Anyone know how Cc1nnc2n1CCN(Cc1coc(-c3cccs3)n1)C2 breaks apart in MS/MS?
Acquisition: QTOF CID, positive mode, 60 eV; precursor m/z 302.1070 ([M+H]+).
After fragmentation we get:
mz | Intensity
138.090 | 4
137.083 | 7
123.067 | 6
110.072 | 9
109.011 | 100
96.056 | 3
84.056 | 2
83.048 | 4
65.039 | 3
CCS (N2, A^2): 161.4
